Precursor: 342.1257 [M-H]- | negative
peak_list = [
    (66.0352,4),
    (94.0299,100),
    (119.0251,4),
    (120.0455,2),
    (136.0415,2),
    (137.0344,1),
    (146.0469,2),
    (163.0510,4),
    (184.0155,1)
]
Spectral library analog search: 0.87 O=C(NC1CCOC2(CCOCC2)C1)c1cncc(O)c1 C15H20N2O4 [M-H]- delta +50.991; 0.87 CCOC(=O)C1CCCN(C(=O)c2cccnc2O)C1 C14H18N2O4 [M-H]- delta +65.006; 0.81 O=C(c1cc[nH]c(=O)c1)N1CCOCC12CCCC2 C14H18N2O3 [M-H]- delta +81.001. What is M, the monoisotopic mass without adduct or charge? 343.1332. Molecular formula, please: C18H18FN3O3. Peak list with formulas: 163.0510 C8H7N2O2-; 119.0251 C6H3N2O-; 94.0299 C5H4NO-; 66.0352 C4H4N-. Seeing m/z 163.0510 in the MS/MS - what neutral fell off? C10H10FNO. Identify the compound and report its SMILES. O=C(NC1CCN(C(=O)c2ccccc2F)CC1)c1ncccc1O. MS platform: Bruker timsTOF Pro 2. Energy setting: 60 eV. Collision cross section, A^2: 186.5.
